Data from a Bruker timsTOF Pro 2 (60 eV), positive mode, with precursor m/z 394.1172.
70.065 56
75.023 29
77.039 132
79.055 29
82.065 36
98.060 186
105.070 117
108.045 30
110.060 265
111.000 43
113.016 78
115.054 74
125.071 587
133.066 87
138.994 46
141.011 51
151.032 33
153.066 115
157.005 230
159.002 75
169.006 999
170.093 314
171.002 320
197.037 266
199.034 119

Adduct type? [M+H]+
Theoretical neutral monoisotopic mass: 393.1091
Formulas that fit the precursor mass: C17H26ClFNO2PS (+1.2 ppm), C18H20ClN3O5 (+2.0 ppm), C12H20F4N3O5P (+5.7 ppm), C14H30Cl2NO3PS (+9.7 ppm), C20H22ClFNO2P (+9.8 ppm); 147 CHNOPSFCl formulas within 10 ppm
Give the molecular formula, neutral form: C18H20ClN3O5
In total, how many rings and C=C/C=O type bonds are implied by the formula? 10
What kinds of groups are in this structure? amide; imide; urea; benzene ring; piperidine; aryl chloride
Output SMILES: O=C1NC(=O)C2(CCN(C(=O)Cc3cc(Cl)c4c(c3)OCCCO4)CC2)N1
